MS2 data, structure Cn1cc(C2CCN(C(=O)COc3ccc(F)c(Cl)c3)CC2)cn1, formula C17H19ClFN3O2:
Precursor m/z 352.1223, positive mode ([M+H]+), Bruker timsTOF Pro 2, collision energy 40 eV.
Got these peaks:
big peaks, 30-100%: 109.0765 [C6H9N2+], 135.0921 [C8H11N2+], 150.1030 [C8H12N3+], 151.0870, 159.0013 [C7H5ClFO+], 164.1184 [C9H14N3+]
mid-size peaks, 5-30%: 84.0814 [C5H10N+], 95.0609 [C5H7N2+], 121.0767, 122.0840 [C7H10N2+], 123.0917 [C7H11N2+], 133.0763 [C8H9N2+], 147.0920 [C9H11N2+], 164.0944, 166.1346, 192.1140
